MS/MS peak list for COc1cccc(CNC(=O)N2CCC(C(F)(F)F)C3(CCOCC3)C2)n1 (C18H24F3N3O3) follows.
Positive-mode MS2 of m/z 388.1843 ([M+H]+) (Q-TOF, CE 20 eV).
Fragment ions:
122.0605|3.4% C7H8NO+
165.0664|100.0% C8H9N2O2+
224.1262|19.5% C10H17F3NO+
388.1853|43.0% C18H25F3N3O3+
Collision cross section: 186.2
